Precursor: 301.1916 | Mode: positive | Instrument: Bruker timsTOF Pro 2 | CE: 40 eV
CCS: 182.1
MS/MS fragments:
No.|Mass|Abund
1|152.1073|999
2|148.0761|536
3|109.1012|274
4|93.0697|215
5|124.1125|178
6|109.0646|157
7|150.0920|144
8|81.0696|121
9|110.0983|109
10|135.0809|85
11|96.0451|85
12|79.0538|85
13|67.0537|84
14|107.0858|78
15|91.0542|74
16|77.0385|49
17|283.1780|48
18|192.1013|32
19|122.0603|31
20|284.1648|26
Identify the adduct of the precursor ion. [M+H]+. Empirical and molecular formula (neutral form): C18H24N2O2. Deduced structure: c12ccc(NC(=O)CC3CC4CCC(C3)N4)cc1CCCO2.
